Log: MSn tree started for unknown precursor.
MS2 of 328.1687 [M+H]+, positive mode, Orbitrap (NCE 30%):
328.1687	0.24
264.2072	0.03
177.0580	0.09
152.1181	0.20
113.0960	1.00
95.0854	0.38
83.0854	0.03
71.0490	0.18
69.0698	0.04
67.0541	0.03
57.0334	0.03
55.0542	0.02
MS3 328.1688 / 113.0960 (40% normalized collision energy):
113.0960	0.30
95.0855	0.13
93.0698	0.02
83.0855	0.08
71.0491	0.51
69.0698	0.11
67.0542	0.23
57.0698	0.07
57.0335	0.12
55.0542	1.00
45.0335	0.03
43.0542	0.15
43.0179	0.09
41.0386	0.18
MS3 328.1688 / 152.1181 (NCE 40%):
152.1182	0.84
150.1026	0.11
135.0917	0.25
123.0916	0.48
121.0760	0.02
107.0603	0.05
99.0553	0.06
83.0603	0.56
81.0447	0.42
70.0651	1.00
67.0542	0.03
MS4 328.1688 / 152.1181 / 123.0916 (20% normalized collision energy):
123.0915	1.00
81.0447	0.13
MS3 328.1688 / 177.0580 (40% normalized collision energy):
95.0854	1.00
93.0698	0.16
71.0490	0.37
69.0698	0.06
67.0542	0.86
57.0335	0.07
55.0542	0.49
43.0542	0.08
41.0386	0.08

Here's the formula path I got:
C15H26N3O3S+, minus C8H13N3O2S gives C7H13O+
C15H26N3O3S+, minus C7H12O3S gives C8H14N3+, minus CH3N gives C7H11N2+
C15H26N3O3S+, minus C8H13N3 gives C7H13O3S+
Formula: C15H25N3O3S
Smiles: O=S(=O)(CCC1CCCOC1)N1CCCC(c2ccn[nH]2)C1
